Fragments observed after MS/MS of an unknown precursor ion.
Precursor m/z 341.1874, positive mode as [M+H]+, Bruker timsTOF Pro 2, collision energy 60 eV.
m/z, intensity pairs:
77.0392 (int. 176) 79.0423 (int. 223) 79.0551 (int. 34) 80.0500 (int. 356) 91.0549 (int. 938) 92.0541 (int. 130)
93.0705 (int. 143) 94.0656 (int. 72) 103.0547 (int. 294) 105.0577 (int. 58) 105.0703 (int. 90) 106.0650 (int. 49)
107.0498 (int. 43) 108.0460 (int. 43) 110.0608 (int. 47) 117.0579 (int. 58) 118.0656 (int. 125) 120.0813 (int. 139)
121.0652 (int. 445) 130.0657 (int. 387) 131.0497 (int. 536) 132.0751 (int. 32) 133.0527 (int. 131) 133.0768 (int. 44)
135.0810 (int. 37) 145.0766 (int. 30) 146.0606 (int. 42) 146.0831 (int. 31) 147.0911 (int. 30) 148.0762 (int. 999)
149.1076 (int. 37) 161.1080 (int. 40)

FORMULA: C20H24N2O3
SMILES: COc1ccccc1CCC(=O)N(C)C1CCOC1c1cccnc1
NAME: 3-(2-methoxyphenyl)-N-methyl-N-[(2R,3S)-2-(pyridin-3-yl)oxolan-3-yl]propanamide
